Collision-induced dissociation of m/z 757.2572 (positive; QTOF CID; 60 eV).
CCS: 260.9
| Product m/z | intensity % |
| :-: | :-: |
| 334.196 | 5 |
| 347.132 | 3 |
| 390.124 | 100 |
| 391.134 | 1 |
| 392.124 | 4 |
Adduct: [2M+Na]+
Formula: C20H21N3O2S
